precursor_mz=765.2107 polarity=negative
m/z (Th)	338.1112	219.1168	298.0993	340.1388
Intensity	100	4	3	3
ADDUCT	[2M-H]-
FORMULA	C17H16F3N3O4
PRECURSOR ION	C34H31F6N6O8-
INSTRUMENT	Bruker timsTOF Pro 2
COLLISION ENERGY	60 eV
CCS	228.5
